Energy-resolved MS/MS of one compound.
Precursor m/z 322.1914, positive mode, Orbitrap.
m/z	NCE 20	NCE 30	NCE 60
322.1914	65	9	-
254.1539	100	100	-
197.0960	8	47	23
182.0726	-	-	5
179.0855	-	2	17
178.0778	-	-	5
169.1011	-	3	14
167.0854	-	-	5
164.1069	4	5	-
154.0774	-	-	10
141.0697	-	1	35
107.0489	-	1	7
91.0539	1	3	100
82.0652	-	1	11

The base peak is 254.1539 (C17H20NO+) when the collision energy is low and 91.0539 (C7H7+) when it is high.
So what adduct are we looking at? [M+H]+
Key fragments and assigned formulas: 254.1539 C17H20NO+, 197.0960 C14H13O+, 179.0855 C14H11+, 169.1011 C13H13+, 154.0774 C12H10+, 91.0539 C7H7+
Elemental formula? C20H23N3O
Elucidated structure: c1ccc(COc2cccc(CNCCCn3ccnc3)c2)cc1
